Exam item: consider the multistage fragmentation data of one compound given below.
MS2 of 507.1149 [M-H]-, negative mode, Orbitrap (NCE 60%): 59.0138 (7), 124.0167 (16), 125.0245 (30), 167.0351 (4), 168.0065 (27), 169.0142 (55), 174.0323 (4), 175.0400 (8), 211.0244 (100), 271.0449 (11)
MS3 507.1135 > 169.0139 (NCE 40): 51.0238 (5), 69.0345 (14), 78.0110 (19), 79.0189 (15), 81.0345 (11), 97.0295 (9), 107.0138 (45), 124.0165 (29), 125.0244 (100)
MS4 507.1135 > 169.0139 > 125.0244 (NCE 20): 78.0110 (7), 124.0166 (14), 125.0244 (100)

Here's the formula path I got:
C23H23O13- -(C16H18O8)-> C7H5O5- -(CO2)-> C6H5O3-
Formula: C23H24O13
Smiles: O=C(OCC1OC(OC2CCC(=O)c3c(O)ccc(O)c32)C(O)C(O)C1O)c1cc(O)c(O)c(O)c1
